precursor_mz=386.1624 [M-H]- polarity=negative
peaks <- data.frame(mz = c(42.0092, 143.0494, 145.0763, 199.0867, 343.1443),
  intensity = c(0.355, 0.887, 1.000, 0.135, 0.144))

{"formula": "C22H21N5O2", "smiles": "Cc1ccc(-n2nnnc2CNC(=O)COc2ccc3ccccc3c2)cc1C", "instrument": "Orbitrap ID-X", "collision_energy": "NCE 30"}
